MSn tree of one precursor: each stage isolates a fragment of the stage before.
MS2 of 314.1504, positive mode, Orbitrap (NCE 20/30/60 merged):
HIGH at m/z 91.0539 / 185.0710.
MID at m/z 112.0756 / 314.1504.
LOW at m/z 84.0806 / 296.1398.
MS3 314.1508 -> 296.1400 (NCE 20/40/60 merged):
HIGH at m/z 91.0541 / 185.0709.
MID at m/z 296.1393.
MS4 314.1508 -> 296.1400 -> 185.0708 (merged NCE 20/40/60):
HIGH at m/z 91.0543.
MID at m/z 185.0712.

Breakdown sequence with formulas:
C17H20N3O3+ -(H2O)-> C17H18N3O2+ -(C6H9NO)-> C11H9N2O+
ADDUCT: [M+H]+
FORMULA: C17H19N3O3
SMILES: O=C(O)C1CCCN(C(=O)c2cnn(Cc3ccccc3)c2)C1
